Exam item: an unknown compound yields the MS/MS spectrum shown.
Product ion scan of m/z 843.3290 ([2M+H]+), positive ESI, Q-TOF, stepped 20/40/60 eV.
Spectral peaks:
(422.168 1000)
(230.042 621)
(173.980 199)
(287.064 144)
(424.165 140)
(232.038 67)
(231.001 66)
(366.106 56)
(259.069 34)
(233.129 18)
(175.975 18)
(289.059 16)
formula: C19H27N5O2S2
smiles: Cc1cc(C)c(NC(=O)CNC(=O)CSc2nnc(NC(C)(C)C)s2)c(C)c1
